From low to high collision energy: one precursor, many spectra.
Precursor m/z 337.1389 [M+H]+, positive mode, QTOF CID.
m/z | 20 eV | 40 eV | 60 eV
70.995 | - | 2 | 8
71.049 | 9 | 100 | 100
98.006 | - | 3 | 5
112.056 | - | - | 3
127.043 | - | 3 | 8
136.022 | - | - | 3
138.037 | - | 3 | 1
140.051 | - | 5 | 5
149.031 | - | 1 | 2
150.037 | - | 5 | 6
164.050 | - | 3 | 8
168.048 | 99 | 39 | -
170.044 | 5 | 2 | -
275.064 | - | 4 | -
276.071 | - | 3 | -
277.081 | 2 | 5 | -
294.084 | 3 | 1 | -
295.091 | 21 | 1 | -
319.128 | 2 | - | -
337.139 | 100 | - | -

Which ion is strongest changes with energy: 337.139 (C17H22FN2O2S+) at the low end, 71.049 (C4H7O+) at the high end.
Formula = C17H21FN2O2S
Smiles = CC(C)Oc1ccc(F)cc1NCc1csc(C2CCCO2)n1
